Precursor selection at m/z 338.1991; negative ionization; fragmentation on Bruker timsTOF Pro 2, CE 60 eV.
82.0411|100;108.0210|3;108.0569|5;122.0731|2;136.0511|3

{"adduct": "[M-H]-", "formula": "C19H25N5O", "name": "N-[1-(butan-2-yl)-1H-pyrazol-5-yl]-2-{[(3-cyanophenyl)methyl](methyl)amino}propanamide", "smiles": "CCC(C)n1nccc1NC(=O)C(C)N(C)Cc1cccc(C#N)c1"}
